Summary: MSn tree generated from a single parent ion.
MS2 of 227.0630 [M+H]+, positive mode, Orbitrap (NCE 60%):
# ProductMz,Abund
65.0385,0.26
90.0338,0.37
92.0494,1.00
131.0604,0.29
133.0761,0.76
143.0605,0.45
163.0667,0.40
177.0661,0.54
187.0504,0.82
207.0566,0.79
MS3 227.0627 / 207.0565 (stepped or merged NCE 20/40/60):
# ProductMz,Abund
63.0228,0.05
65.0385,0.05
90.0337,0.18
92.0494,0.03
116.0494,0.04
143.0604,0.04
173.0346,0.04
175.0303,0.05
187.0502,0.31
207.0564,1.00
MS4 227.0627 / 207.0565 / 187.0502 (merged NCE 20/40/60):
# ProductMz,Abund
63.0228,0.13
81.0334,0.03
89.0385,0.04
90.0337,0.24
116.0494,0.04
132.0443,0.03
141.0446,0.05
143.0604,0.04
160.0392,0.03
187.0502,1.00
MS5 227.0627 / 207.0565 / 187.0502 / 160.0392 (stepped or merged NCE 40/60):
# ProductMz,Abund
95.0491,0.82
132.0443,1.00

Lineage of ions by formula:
C10H9F2N2O2+, minus FH gives C10H8FN2O2+, minus FH gives C10H7N2O2+, minus CHN gives C9H6NO2+
FORMULA: C10H8F2N2O2
SMILES: Cn1c(C(F)F)nc2cc(C(=O)O)ccc21
